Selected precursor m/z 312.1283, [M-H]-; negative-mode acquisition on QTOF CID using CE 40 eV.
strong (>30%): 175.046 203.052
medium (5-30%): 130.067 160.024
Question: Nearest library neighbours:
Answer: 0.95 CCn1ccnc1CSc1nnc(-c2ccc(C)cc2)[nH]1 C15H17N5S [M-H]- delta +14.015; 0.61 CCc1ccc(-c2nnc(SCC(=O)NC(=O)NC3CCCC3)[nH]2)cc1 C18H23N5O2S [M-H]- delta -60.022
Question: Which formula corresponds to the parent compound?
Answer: C16H19N5S
Question: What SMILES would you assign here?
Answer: CCc1ccc(-c2nnc(SCc3nccn3CC)[nH]2)cc1
